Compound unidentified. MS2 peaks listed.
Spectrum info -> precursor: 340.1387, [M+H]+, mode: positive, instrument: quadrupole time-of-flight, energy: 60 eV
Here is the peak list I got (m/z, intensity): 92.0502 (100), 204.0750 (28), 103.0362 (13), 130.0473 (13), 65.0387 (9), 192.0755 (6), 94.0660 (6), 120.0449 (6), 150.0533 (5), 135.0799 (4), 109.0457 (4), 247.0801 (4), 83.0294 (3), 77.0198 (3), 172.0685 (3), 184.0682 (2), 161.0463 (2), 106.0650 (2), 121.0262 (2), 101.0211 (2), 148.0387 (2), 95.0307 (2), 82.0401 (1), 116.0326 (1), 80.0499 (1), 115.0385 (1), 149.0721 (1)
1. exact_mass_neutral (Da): 339.1307
2. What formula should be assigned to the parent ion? C15H17F3N5O+
3. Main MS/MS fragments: 247.0801 C9H10F3N4O+, 204.0750 C8H9F3N3+, 192.0755 C7H9F3N3+, 120.0449 C7H6NO+, 103.0362 C5H5F2+, 83.0294 C5H4F+, 77.0198 C3H3F2+
4. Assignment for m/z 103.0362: C5H5F2+
5. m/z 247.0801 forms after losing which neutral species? C6H7N
6. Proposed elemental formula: C15H16F3N5O
7. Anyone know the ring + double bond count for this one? 9
8. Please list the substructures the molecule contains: amide, pyridine, trifluoromethyl
9. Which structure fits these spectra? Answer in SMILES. Cc1cccc(C(=O)NCc2nnc3n2CCC(C(F)(F)F)C3)n1
